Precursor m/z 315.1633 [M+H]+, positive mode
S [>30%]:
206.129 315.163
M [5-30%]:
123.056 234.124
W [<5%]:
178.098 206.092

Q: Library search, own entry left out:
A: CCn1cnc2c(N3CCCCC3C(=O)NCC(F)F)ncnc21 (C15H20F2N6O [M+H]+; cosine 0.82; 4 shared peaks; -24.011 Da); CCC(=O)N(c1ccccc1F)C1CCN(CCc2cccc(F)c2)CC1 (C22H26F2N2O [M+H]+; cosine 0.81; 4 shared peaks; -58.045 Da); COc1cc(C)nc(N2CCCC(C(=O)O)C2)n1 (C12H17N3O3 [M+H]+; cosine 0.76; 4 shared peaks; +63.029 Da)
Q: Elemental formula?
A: C14H20F2N4O2
Q: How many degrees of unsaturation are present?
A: 6
Q: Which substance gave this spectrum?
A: (2S)-N-(2,2-difluoroethyl)-1-(1-ethyl-1H-pyrazole-5-carbonyl)piperidine-2-carboxamide
Q: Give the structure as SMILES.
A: CCn1nccc1C(=O)N1CCCCC1C(=O)NCC(F)F
Q: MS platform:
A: Bruker timsTOF Pro 2
Q: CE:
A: 20 eV
Q: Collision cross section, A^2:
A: 170.1
